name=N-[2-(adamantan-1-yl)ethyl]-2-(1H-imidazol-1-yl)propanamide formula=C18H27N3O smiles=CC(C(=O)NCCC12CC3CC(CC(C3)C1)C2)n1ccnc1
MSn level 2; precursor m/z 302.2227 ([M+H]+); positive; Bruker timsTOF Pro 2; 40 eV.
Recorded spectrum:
s (> 30 %) at m/z 135.1174 206.1908 302.2232.
m (5–30 %) at m/z 69.0452 81.0703 93.0703 107.0861 163.1489 234.1859.
w (≤ 5 %) at m/z 79.0546 95.0858 121.1021 161.1326.
